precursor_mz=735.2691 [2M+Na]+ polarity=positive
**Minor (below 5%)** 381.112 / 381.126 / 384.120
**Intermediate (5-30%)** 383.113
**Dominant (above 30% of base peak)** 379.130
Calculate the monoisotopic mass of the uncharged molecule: 356.1406. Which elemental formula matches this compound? C16H24N2O5S. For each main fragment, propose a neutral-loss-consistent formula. 379.130 C16H24N2NaO5S+. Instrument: Bruker timsTOF Pro 2. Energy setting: 20 eV. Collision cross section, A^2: 260.8.
